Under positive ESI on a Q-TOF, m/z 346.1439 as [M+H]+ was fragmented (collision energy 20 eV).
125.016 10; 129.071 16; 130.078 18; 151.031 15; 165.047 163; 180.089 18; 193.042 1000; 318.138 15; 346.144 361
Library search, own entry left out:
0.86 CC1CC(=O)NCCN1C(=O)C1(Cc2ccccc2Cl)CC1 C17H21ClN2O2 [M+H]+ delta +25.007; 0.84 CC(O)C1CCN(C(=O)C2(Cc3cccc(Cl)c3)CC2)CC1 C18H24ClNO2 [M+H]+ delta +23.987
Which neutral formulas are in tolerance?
C17H20ClN5O (+2.9 ppm), C13H24N5O2PS (-6.4 ppm), C11H19N7O6 (-8.9 ppm); 64 CHNOPSFCl formulas within 10 ppm
MolecularFormula:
C17H20ClN5O
Calc. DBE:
10
2D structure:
O=C(N1CCCC(c2nnn[nH]2)C1)C1(Cc2ccccc2Cl)CC1
